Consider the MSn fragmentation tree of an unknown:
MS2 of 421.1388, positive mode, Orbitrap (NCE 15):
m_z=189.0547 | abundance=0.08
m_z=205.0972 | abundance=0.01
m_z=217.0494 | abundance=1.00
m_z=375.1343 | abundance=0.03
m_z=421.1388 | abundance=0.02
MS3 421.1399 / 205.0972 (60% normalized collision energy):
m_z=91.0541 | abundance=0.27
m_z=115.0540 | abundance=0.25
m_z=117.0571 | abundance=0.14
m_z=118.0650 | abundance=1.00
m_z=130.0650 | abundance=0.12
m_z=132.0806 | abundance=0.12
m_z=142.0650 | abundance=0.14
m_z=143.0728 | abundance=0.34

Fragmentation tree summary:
C23H21N2O6+, minus C12H8O4 gives C11H13N2O2+
Q: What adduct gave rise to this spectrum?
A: [M+H]+
Q: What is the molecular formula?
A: C23H20N2O6
Q: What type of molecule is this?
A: Organic acids and derivatives / Carboxylic acids and derivatives
Q: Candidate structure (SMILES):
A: Cc1c(CC(=O)NC(Cc2c[nH]c3ccccc23)C(=O)O)c(=O)oc2cc(O)ccc12
Q: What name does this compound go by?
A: EiM07-20340
